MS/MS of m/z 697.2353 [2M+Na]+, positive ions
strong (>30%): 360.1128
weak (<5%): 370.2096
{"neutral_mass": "337.1227", "formula": "C19H16FN3O2", "instrument": "Bruker timsTOF Pro 2", "collision_energy": "20 eV", "ccs": "264.8"}
